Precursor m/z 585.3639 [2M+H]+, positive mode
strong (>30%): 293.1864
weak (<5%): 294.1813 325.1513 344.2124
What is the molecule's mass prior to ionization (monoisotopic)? 292.1787. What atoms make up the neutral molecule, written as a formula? C16H24N2O3. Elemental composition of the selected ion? C32H49N4O6+. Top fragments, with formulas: 293.1864 C16H25N2O3+. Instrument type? Bruker timsTOF Pro 2. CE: 20 eV. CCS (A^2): 236.3.
